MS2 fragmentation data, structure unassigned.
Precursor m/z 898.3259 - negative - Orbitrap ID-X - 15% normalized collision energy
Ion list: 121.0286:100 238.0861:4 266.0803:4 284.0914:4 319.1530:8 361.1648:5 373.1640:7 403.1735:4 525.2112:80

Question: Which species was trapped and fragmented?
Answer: [M+HCOO]-
Question: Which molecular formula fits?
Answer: C47H51NO14
Question: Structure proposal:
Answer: CC(=O)OC1C(=O)C2(C)C(O)CC3OCC3(OC(C)=O)C2C(OC(=O)c2ccccc2)C2(O)CC(OC(=O)C(O)C(NC(=O)c3ccccc3)c3ccccc3)C(C)=C1C2(C)C
